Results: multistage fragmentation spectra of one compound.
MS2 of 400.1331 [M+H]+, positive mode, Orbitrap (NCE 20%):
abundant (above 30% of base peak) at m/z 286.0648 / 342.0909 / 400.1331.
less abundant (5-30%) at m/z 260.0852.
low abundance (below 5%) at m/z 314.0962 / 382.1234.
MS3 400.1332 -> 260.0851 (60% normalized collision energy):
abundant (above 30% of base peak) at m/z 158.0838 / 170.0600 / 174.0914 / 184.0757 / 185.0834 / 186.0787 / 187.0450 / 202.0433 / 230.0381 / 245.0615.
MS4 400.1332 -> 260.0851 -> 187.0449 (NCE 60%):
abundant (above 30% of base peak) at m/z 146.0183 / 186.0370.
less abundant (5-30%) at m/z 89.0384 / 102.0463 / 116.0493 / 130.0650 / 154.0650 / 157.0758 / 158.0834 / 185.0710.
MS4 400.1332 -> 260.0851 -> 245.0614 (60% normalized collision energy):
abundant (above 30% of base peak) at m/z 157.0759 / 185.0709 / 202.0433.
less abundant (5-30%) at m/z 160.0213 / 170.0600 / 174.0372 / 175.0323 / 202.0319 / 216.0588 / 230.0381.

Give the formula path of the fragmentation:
C20H22N3O4S+ -(C7H8O3)-> C13H14N3OS+ -(CH3)-> C12H11N3OS+
Identify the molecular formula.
C20H21N3O4S
Compound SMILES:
COc1ccc2[nH]c(C)c(-c3csc(NC(=O)C4CC(=O)OC4(C)C)n3)c2c1
